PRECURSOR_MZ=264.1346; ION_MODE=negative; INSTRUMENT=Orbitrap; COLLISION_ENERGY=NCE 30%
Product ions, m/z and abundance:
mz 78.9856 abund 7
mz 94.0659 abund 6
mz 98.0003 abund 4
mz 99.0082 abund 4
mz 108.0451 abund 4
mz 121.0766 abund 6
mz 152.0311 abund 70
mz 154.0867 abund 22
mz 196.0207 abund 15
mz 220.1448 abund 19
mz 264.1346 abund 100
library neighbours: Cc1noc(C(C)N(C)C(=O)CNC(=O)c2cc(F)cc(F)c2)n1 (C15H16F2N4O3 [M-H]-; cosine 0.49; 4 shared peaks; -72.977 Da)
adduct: [M-H]-
formula: C13H19N3O3
fragments: 220.1448 C12H18N3O-, 154.0867 C8H12NO2-, 121.0766 C7H9N2-, 99.0082 C4H3O3-, 94.0659 C6H8N-
groups: carboxylic acid; lactam; pyrazole
smiles: n1(C)cc(C2C(C(=O)O)CC(=O)N2C(C)(C)C)cn1
name: 1-tert-butyl-2-(1-methyl-1H-pyrazol-4-yl)-5-oxopyrrolidine-3-carboxylic acid
